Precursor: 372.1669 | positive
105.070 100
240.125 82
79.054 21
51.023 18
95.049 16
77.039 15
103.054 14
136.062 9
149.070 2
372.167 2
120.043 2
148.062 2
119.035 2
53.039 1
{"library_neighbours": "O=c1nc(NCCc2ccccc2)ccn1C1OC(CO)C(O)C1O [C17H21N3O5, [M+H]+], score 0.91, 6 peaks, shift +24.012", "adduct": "[M+H]+", "formula": "C18H21N5O4", "precursor_ion": "C18H22N5O4+", "fragments": "240.125 C13H14N5+; 136.062 C5H6N5+; 105.070 C8H9+; 103.054 C8H7+; 79.054 C6H7+; 77.039 C6H5+; 51.023 C4H3+", "neutral_losses": "C5H8O4 (an anhydropentose) to 240.125", "diagnostic_ions": "136.062 = protonated adenine; 77.039 = phenyl", "smiles": "OCC1OC(n2cnc3c(NCCc4ccccc4)ncnc32)C(O)C1O", "instrument": "Orbitrap ID-X, MSn scans merged into one pseudo-MS2", "collision_energy": "NCE 20/30/40/60 merged"}
